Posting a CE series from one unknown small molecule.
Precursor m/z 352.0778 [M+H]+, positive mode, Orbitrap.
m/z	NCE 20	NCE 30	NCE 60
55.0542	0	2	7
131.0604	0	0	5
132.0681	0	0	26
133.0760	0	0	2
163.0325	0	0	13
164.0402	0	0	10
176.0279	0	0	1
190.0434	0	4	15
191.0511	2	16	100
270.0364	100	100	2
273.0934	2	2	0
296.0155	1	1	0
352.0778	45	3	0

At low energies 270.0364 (C10H12N3O2S2+) dominates the spectrum; 191.0511 (C9H9N3S+) does so at high energies.
Q: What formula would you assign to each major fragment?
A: 270.0364 C10H12N3O2S2+, 191.0511 C9H9N3S+, 190.0434 C9H8N3S+, 164.0402 C8H8N2S+, 163.0325 C8H7N2S+
Q: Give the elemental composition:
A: C15H17N3O3S2
Q: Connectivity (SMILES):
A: C=CCCC(=O)Nc1nc(-c2ccc(NS(C)(=O)=O)cc2)cs1
